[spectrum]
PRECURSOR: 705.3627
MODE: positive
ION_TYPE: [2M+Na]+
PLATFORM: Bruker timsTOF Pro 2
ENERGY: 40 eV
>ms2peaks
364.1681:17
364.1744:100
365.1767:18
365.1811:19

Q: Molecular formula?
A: C18H23N5O2
